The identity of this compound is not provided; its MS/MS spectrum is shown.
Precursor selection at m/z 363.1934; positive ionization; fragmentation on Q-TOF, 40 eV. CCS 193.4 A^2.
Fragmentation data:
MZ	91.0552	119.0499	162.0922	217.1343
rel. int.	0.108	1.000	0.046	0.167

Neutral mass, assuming [M+H]+: 363.1934 - 1.0073 = 362.1861 Da.
Formula: C20H22N6O, +1.7 ppm, RDBE 13 (one of 55 candidates at 10 ppm).
Fragment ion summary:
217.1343 C13H17N2O+, loss of C7H6N4
162.0922 C10H12NO+, loss of C10H11N5
119.0499 C8H7O+, loss of C12H16N6
91.0552 C7H7+, loss of C13H16N6O
Identity: 1-(4-methylbenzoyl)-4-[(1-phenyl-1H-1,2,3,4-tetrazol-5-yl)methyl]piperazine, C20H22N6O, structure Cc1ccc(C(=O)N2CCN(Cc3nnnn3-c3ccccc3)CC2)cc1.
